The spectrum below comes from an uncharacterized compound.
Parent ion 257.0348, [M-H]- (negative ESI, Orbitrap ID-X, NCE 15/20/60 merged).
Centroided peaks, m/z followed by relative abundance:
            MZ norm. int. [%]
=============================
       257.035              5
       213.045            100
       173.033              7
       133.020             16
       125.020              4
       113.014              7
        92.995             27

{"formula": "C8H7F5N2O2", "smiles": "c1(C(=O)O)c(C(F)(F)F)nn(CC)c1C(F)F", "name": "5-(difluoromethyl)-1-ethyl-3-(trifluoromethyl)-1H-pyrazole-4-carboxylic acid"}
